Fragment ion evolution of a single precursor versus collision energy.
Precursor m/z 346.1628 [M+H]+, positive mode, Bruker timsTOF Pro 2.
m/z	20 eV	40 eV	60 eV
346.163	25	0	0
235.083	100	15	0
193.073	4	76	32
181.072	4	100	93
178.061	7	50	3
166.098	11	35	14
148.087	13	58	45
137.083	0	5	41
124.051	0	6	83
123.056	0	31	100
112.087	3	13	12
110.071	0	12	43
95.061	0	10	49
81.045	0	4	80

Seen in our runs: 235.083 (C10H11N4O3+) tops the low-energy scan, 123.056 (C6H7N2O+) tops the high-energy scan.
Q: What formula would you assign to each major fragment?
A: 235.083 C10H11N4O3+, 193.073 C8H9N4O2+, 181.072 C7H9N4O2+, 178.061 C8H8N3O2+, 166.098 C8H12N3O+, 148.087 C8H10N3+, 137.083 C6H9N4+, 124.051 C5H6N3O+
Q: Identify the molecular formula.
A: C15H19N7O3
Q: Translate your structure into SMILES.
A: Cc1nn(C)cc1NC(=O)CCn1cnc2c1c(=O)n(C)c(=O)n2C
Q: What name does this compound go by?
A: N-(1,3-dimethyl-1H-pyrazol-4-yl)-3-(1,3-dimethyl-2,6-dioxo-2,3,6,7-tetrahydro-1H-purin-7-yl)propanamide
